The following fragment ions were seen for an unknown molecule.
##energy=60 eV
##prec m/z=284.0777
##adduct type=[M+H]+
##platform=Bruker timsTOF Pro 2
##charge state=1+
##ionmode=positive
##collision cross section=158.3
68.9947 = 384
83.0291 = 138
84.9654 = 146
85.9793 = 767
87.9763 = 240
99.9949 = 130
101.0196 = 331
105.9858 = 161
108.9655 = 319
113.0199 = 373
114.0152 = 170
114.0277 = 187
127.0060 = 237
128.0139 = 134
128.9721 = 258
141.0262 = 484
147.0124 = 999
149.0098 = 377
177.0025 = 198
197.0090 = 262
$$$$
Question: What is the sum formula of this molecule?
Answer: C10H13ClF3N3O
Question: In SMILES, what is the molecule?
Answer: CCCNC(=O)Cn1nc(C(F)(F)F)c(Cl)c1C
